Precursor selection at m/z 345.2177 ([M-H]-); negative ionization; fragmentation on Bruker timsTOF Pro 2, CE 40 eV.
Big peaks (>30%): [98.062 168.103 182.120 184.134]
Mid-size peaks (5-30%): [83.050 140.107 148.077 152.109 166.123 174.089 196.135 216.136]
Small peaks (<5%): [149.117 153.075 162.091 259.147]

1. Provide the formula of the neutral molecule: C20H30N2O3
2. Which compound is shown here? 1-(3,5-dimethylbenzoyl)-N-(3-hydroxy-2-methylbutan-2-yl)piperidine-3-carboxamide
3. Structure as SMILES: Cc1cc(C)cc(C(=O)N2CCCC(C(=O)NC(C)(C)C(C)O)C2)c1
